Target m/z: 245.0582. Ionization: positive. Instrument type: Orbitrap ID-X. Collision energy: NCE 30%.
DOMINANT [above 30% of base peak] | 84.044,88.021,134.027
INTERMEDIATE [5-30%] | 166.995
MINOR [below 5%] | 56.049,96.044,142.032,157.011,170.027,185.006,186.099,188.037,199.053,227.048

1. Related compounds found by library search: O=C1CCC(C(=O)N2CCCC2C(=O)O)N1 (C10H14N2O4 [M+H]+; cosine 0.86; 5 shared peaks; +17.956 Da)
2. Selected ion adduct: [M+H]+
3. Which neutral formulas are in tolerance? C8H14ClFO5 (-1.9 ppm), C7H14F2N2OS2 (-2.6 ppm), C11H13ClO4 (+2.8 ppm), C9H12N2O4S (-3.5 ppm), C13H4N6 (+4.8 ppm); 16 CHNOPSFCl formulas within 5 ppm
4. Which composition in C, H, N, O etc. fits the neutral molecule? C9H12N2O4S
5. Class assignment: Amino acids, peptides, and analogues
6. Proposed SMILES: O=C1CCC(C(=O)N2CSCC2C(=O)O)N1
7. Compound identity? Pidotimod
